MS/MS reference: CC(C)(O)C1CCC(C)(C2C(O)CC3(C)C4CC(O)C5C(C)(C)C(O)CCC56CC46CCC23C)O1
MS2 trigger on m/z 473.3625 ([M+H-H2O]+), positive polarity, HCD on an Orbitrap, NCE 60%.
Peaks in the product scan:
71.0490 [100] "C4H7O+",
107.0855 [95] "C8H11+",
125.0958 [62] "C8H13O+",
123.1171 [50] "C9H15+",
119.0854 [48] "C9H11+",
55.0541 [39] "C4H7+",
147.1169 [39] "C11H15+",
105.0701 [38] "C8H9+",
85.0646 [37] "C5H9O+",
145.1010 [36] "C11H13+"
